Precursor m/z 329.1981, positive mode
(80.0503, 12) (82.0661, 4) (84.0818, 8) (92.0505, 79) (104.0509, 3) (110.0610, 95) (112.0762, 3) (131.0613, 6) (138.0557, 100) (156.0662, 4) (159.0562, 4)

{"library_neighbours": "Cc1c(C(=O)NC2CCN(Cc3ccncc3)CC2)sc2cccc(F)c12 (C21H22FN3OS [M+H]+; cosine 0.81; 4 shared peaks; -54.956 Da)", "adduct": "[M+H]+", "neutral_mass": "328.1899", "candidate_formulas": "C18H24N4O2 (+2.7 ppm), C10H29ClN8S (-4.9 ppm), C13H24F4N4O (+6.7 ppm), C17H28O6 (+6.8 ppm); 29 CHNOPSFCl formulas within 10 ppm", "formula": "C18H24N4O2", "precursor_ion": "C18H25N4O2+", "smiles": "CCCc1nc(C(=O)N(Cc2ccccn2)C2CCNCC2)co1", "name": "N-(piperidin-4-yl)-2-propyl-N-[(pyridin-2-yl)methyl]-1,3-oxazole-4-carboxamide", "instrument": "Bruker timsTOF Pro 2", "collision_energy": "60 eV", "ccs": "180.1"}
